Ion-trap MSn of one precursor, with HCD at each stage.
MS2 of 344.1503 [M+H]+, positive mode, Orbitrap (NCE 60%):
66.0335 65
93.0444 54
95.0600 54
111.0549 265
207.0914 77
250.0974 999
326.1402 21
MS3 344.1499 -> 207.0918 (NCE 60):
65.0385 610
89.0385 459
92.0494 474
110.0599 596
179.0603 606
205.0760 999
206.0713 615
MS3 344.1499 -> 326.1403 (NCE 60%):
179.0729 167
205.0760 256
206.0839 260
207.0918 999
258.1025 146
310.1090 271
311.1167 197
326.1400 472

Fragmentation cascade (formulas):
C20H18N5O+ -(C6H7N3O)-> C14H11N2+
C20H18N5O+ -(H2O)-> C20H16N5+
Q: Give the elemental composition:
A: C20H17N5O
Q: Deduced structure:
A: Cc1cncc(C(=O)Nc2cccc(-c3cn4cccc(C)c4n3)c2)n1
